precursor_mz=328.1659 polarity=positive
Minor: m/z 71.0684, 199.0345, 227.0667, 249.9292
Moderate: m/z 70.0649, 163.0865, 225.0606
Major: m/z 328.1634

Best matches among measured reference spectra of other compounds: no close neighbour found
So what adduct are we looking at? [M+H]+
Which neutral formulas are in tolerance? C18H21N3O3 (+1.0 ppm), C16H23F2N3S (+1.7 ppm), C13H24F3N3OS (-1.8 ppm), C13H22ClN7O (+3.6 ppm), C12H22N7O2P (+4.2 ppm); 18 CHNOPSFCl formulas within 5 ppm
Anyone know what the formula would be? C18H21N3O3
Determine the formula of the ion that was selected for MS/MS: C18H22N3O3+
Peak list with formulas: 163.0865 C9H11N2O+; 70.0649 C4H8N+
MS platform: Orbitrap ID-X
CE: 20% (normalized)
